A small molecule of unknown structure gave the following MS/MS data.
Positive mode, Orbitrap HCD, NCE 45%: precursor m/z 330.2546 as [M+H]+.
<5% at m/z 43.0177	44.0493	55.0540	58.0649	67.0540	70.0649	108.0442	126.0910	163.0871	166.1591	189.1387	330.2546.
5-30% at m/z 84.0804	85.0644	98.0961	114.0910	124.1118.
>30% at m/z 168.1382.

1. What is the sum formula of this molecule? C20H31N3O
2. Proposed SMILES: c1ccc(N2CCN(C3CCN(CC4CCCO4)CC3)CC2)cc1
